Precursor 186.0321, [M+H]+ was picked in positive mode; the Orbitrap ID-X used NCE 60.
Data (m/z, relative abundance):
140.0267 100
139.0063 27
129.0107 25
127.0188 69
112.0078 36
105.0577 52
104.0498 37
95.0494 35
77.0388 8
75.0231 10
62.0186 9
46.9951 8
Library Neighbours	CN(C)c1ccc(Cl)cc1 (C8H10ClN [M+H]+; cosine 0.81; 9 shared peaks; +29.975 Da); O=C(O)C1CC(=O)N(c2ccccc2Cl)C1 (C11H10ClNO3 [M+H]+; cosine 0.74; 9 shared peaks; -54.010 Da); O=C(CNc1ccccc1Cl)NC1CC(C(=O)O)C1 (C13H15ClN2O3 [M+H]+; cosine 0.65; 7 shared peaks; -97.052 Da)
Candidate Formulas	C8H8ClNO2 (+2.5 ppm), C4H9FNO4P (-2.7 ppm), C7H8NO3P (+3.5 ppm), C5H9ClFNO3 (-3.7 ppm)
Formula	C8H8ClNO2
Fragments	140.0267 C7H7ClN+; 127.0188 C6H6ClN+; 105.0577 C7H7N+
Smiles	O=C(O)CNc1ccc(Cl)cc1
